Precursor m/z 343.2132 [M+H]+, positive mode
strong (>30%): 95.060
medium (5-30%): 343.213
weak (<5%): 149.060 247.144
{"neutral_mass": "342.2056", "candidate_formulas": "C11H28ClFN8O (+0.2 ppm), C19H26N4O2 (+1.0 ppm), C13H28F2N4O4 (-5.7 ppm), C16H30N4O2S (-8.8 ppm); 33 CHNOPSFCl formulas within 10 ppm", "formula": "C19H26N4O2", "fragments": "95.060 C5H7N2+", "smiles": "N1(C(=O)c2ccc(COC)cc2)CCCN(Cc2cnn(C)c2)CC1", "instrument": "Bruker timsTOF Pro 2", "collision_energy": "20/40/60 eV combined", "ccs": "186.9"}
